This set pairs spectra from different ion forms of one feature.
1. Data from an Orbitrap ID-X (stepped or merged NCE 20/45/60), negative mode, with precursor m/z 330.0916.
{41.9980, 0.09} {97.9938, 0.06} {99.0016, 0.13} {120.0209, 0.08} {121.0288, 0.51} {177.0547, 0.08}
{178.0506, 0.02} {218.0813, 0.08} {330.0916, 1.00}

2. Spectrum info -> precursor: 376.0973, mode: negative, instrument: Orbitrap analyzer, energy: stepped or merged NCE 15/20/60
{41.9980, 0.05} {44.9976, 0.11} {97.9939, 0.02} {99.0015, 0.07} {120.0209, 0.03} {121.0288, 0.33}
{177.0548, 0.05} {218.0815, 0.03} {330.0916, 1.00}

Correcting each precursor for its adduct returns 331.0989 from 330.0916 as [M-H]-, 331.0991 from 376.0973 as [M+HCOO]-.
{"formula": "C16H17N3O3S", "fragments": "from the [M+HCOO]- precursor, 330.0916 C16H16N3O3S-; 99.0015 C3H3N2S-; 44.9976 CHO2-; 41.9980 CNO-", "smiles": "COC(=O)c1ccc(C(=O)NC2CCN(c3nccs3)C2)cc1"}
